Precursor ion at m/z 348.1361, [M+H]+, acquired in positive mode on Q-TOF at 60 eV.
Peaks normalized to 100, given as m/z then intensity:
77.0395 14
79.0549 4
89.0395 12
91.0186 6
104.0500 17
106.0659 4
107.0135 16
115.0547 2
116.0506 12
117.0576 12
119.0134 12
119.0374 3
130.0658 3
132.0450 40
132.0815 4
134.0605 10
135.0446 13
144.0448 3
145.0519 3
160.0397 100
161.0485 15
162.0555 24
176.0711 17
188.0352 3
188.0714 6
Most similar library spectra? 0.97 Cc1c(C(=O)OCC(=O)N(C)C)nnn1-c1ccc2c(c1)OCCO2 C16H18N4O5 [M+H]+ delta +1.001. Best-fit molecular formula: C17H18FN3O4. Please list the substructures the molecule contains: ester, benzene ring. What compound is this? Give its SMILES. c1(C(=O)OCC2CC(F)C2)nnn(-c2ccc3c(c2)OCCO3)c1C.
